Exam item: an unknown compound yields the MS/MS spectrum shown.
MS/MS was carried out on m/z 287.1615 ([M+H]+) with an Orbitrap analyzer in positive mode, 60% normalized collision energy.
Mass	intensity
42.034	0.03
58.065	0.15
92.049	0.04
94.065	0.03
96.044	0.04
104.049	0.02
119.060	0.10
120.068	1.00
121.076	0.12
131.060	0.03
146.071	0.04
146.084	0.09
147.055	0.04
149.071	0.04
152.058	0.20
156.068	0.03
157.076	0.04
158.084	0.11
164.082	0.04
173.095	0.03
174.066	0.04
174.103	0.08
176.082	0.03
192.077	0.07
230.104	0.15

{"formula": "C14H18N6O", "smiles": "c1(C(=O)Nc2cn[nH]c2)ccnc(N2CCN(C)CC2)c1"}
